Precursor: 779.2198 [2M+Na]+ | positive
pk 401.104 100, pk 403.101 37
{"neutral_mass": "378.1146", "formula": "C19H20ClFN2O3", "instrument": "Bruker timsTOF Pro 2", "collision_energy": "20 eV", "ccs": "273.1"}
